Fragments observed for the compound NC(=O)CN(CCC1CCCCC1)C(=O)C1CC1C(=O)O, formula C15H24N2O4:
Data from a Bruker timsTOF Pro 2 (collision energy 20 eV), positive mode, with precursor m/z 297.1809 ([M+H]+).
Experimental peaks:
**ABUNDANT** 156.0655 [C7H10NO3+] / 252.1597 [C14H22NO3+] / 280.1547 [C15H22NO4+]
**LESS ABUNDANT** 113.0232 [C5H5O3+] / 140.1444 [C9H18N+] / 234.1514 [C14H20NO2+]
**LOW ABUNDANCE** 279.1673 / 281.1522 [C14H21N2O4+]
